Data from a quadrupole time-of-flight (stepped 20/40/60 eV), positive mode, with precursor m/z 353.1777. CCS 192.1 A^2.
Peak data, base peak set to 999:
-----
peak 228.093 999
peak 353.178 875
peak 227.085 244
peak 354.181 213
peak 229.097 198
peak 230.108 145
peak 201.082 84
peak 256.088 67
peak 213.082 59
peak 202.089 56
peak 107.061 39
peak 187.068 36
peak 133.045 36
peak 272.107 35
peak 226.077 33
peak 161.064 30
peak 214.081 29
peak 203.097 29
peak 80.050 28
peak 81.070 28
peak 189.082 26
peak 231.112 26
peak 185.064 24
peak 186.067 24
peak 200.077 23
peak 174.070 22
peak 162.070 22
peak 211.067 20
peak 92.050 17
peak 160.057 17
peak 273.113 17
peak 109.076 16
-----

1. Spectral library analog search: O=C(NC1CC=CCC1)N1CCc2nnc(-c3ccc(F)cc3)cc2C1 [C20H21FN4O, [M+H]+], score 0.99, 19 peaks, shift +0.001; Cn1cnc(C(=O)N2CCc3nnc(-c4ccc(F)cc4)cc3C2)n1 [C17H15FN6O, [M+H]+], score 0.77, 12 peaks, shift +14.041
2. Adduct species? [M+H]+
3. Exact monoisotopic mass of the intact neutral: 352.1699
4. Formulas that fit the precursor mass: C20H21FN4O (+1.4 ppm), C12H28N6O2S2 (-3.1 ppm), C18H26FN2O2P (-3.3 ppm), C10H22F2N10S (-3.8 ppm), C11H25ClN8O3 (-9.6 ppm); 52 CHNOPSFCl formulas within 10 ppm
5. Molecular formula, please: C20H21FN4O
6. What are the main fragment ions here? 256.088 C14H11FN3O+; 230.108 C13H13FN3+; 228.093 C13H11FN3+; 213.082 C13H10FN2+; 201.082 C12H10FN2+
7. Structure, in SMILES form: N(C(=O)N1CCc2nnc(-c3cccc(F)c3)cc2C1)C1CC=CCC1
8. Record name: N-(cyclohex-3-en-1-yl)-3-(3-fluorophenyl)-5H,6H,7H,8H-pyrido[4,3-c]pyridazine-6-carboxamide
